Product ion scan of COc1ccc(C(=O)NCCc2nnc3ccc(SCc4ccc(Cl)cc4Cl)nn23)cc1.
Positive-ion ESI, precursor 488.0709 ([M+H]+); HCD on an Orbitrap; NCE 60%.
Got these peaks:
- 44.9792:0.06
- 92.0255:0.03
- 95.0490:0.07
- 105.0446:0.03
- 125.0596:0.06
- 135.0440:1.00
- 158.9764:0.03
- 190.9486:0.10
